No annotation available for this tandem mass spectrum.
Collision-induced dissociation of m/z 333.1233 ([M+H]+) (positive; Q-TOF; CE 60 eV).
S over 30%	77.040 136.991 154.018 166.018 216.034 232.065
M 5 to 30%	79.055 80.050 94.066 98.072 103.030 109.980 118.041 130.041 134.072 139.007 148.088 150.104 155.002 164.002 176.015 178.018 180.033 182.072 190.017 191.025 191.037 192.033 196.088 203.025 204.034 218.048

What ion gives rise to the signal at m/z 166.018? C7H5ClN3+
Loss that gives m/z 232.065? C3H7N3O
Anyone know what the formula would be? C15H17ClN6O
IHD? 10
Notes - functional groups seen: alcohol; nitrile; pyridine; piperidine; aryl chloride
Resolved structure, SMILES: Cn1cnnc1CC1(O)CCCN(c2ncc(C#N)cc2Cl)C1
